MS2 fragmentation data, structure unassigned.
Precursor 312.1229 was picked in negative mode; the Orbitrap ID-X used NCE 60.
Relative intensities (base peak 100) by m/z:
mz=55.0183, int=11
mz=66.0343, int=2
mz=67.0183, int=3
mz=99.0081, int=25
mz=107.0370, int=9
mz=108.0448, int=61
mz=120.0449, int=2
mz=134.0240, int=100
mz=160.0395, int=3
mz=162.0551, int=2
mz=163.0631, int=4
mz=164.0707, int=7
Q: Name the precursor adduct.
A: [M-H]-
Q: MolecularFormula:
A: C18H19NO4
Q: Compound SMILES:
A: O=C(O)CCC(=O)Nc1cccc(OCCc2ccccc2)c1
